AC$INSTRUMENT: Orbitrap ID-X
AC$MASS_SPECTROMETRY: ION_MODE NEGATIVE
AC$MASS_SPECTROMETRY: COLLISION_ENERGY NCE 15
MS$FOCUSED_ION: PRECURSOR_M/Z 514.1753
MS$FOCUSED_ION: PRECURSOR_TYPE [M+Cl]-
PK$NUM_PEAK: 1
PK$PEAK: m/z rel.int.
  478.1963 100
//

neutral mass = 479.2056
formula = C26H29N3O6
neutral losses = ClH (hydrogen chloride) to 478.1963
smiles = COC(=O)C1=C(C)NC(C)=C(C(=O)OCCN(C)Cc2ccccc2)C1c1cccc([N+](=O)[O-])c1
name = Nicardipine
